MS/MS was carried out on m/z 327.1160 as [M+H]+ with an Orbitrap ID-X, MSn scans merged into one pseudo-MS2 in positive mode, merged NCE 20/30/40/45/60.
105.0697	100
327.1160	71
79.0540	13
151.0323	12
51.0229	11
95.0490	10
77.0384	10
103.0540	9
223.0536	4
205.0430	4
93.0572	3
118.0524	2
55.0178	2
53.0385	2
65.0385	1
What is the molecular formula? C18H18N2O2S. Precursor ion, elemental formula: C18H19N2O2S+. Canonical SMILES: O=C(O)CCn1c(SCCc2ccccc2)nc2ccccc21. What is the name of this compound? 3-(2-[(2-Phenylethyl)thio]-1H-benzimidazol-1-yl)propanoic acid.
